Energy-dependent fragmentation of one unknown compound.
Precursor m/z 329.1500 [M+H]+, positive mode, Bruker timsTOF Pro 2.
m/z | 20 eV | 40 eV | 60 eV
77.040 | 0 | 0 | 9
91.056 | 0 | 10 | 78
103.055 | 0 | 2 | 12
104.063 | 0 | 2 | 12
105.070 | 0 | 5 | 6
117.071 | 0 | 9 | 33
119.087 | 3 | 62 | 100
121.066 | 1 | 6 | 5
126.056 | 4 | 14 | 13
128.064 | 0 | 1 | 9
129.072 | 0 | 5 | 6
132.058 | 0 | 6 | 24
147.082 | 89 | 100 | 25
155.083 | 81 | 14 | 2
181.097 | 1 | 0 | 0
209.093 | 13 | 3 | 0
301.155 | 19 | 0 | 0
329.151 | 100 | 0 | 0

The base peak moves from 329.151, C18H21N2O4+, at the lowest energy to 119.087, C9H11+, at the highest.
Major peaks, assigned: 301.155 C17H21N2O3+, 209.093 C10H13N2O3+, 155.083 C7H11N2O2+, 147.082 C10H11O+, 132.058 C9H8O+, 126.056 C6H8NO2+, 119.087 C9H11+, 117.071 C9H9+. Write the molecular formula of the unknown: C18H20N2O4. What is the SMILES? Cc1ccc2c(c1)CCC(C(=O)N1CC(c3cc(CO)on3)C1)O2.
